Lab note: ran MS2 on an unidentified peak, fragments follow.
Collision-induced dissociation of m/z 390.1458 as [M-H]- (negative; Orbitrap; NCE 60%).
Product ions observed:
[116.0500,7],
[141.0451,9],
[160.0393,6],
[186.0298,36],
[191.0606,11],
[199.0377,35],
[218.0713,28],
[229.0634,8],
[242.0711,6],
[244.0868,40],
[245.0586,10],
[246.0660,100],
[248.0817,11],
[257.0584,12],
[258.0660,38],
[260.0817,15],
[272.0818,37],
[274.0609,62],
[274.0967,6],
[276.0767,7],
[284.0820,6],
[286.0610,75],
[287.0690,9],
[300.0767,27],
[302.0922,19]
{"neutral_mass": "391.1532", "precursor_ion": "C22H20N3O4-", "fragments": "116.0500 C8H6N-", "formula": "C22H21N3O4", "rdbe": "14", "class": "Diazanaphthalenes / Benzodiazines", "groups": "aniline nitrogen, benzene ring, pyrimidine, alkyne", "smiles": "C#Cc1cccc(Nc2ncnc3cc4c(cc23)OCCOCCOCCO4)c1", "name": "Icotinib"}
